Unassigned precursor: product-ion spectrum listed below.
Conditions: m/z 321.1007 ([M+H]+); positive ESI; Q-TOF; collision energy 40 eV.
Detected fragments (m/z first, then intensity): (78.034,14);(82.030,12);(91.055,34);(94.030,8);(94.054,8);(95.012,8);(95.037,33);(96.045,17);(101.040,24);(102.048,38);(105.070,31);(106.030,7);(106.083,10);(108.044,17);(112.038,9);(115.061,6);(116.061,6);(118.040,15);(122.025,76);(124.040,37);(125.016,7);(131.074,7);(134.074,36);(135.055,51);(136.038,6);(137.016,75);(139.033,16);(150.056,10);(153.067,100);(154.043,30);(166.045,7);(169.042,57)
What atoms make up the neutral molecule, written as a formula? C16H17ClN2O3. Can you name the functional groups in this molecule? amide, phenol, methoxy, benzene ring, pyridine, aryl chloride. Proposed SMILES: COCC(c1ccc(Cl)cc1)N(C)C(=O)c1ccc(O)nc1.
